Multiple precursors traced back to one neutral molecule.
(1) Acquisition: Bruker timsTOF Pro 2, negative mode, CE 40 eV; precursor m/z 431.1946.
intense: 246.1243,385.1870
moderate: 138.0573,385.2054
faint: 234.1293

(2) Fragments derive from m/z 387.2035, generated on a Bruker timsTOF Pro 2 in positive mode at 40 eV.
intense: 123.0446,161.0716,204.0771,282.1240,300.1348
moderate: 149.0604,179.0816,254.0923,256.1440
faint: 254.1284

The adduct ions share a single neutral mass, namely 386.1964 from 431.1946 as [M+HCOO]-, 386.1962 from 387.2035 as [M+H]+.
FORMULA: C20H26N4O4
FRAGMENTS: from the [M+HCOO]- precursor, 385.1870 C20H25N4O4-, 246.1243 C13H16N3O2-, 138.0573 C7H8NO2-
SMILES: Cc1cc(C(=O)NCC2CCn3ncc(C(=O)N4CCOCC4)c3C2)c(C)o1
